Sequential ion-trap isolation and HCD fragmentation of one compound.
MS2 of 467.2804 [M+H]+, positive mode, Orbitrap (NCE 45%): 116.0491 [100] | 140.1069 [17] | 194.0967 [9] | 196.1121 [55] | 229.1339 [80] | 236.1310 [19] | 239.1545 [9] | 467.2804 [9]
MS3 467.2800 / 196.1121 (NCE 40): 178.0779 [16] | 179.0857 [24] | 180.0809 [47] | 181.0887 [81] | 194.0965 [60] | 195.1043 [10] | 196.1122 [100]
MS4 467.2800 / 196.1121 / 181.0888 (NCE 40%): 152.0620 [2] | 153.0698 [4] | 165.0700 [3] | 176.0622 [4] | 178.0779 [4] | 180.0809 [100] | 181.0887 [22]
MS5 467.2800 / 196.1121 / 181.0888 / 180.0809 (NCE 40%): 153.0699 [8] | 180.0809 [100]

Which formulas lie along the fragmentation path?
C30H35N4O+, minus C16H21N3O gives C14H14N+, minus CH3 gives C13H11N+, minus H gives C13H10N+
1. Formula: C30H34N4O
2. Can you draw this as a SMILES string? N#Cc1ccc(CNC(=O)CCCCCN2CCN(c3ccccc3-c3ccccc3)CC2)cc1
3. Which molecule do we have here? 4-(1,1'-Biphenyl)-2-yl-N-((4-cyanophenyl)methyl)-1-piperazinehexanamide
